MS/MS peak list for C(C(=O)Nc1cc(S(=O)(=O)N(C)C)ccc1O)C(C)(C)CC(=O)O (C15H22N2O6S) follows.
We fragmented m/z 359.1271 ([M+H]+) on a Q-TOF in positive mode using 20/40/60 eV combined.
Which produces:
pic 73.065 / 7 "C4H9O+", pic 80.050 / 23 "C5H6N+", pic 83.049 / 30 "C5H7O+", pic 108.045 / 42 "C6H6NO+", pic 115.076 / 10 "C6H11O2+", pic 143.071 / 14 "C7H11O3+", pic 151.087 / 16, pic 172.006 / 17 "C6H6NO3S+", pic 173.084 / 39 "C11H11NO+", pic 204.103 / 15 "C12H14NO2+", pic 217.065 / 69 "C8H13N2O3S+", pic 232.097 / 16 "C13H14NO3+", pic 248.092 / 8 "C13H14NO4+", pic 296.059 / 49 "C13H14NO5S+", pic 341.117 / 100 "C15H21N2O5S+", pic 343.115 / 9
CCS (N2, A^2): 187.9
